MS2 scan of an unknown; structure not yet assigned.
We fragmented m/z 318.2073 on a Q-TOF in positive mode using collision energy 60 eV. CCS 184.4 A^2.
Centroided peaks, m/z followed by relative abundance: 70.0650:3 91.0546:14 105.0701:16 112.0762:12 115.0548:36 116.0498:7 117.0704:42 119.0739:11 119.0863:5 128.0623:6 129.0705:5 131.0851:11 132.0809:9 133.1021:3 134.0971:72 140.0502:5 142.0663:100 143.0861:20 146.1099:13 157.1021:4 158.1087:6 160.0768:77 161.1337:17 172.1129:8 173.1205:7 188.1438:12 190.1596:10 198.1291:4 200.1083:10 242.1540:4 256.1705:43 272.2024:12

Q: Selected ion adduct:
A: [M+H]+
Q: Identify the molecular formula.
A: C19H27NO3
Q: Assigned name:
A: 5-(7-tert-butyl-1,2,3,4-tetrahydroisoquinolin-2-yl)-3-methyl-5-oxopentanoic acid
Q: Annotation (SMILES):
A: CC(CC(=O)O)CC(=O)N1CCc2ccc(C(C)(C)C)cc2C1
